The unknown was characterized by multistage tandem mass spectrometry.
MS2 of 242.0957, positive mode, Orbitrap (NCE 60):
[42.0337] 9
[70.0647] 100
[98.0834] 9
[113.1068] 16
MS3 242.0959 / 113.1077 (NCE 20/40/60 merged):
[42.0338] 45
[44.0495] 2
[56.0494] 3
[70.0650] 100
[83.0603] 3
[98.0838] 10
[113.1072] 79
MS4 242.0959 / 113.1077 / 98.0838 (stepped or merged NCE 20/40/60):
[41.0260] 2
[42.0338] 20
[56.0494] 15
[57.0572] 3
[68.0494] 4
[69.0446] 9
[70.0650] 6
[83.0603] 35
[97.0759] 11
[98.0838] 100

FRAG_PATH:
C10H16N3O2S+, minus C4H3NO2S gives C6H13N2+, minus CH3 gives C5H10N2+
Adduct	[M+H]+
Formula	C10H15N3O2S
Smiles	CN1CCN(Cc2nc(C(=O)O)cs2)CC1
